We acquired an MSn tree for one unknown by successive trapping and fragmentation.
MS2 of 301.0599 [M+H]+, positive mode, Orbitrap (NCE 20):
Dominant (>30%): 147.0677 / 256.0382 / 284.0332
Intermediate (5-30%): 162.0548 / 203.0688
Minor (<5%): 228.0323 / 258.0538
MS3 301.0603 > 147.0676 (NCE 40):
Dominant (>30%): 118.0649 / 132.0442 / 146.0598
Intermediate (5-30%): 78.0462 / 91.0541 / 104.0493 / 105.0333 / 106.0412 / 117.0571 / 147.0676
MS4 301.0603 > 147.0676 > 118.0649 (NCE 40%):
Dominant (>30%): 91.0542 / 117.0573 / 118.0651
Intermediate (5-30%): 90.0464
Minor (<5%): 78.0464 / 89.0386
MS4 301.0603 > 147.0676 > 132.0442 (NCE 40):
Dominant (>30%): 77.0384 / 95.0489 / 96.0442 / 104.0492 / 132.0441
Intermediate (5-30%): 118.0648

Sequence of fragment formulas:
C10H13N4O5S+ -(CH4N3O4S)-> C9H9NO+ -(CHO)-> C8H8N+
C10H13N4O5S+ -(CH4N3O4S)-> C9H9NO+ -(CH3)-> C8H6NO+
Question: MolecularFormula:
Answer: C10H12N4O5S
Question: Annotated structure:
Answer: CN1c2cc(O)c(N=NC(N)=O)cc2CC1S(=O)(=O)O
Question: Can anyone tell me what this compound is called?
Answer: Carbazochrome sulfonic acid
